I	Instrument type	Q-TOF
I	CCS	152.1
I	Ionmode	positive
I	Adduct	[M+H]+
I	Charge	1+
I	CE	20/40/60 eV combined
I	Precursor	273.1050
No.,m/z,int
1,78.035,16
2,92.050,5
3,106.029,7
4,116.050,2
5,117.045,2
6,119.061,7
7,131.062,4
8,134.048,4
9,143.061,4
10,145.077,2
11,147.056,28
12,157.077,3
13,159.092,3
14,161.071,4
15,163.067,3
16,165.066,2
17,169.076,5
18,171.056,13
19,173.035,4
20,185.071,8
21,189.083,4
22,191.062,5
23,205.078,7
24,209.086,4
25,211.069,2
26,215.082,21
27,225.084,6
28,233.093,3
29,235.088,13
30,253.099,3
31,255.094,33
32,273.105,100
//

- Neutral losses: H2O (water) to 255.094
- Write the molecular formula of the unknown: C12H14F2N2O3
- Propose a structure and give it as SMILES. CC1(C(F)F)CN(c2ncccc2C(=O)O)CCO1
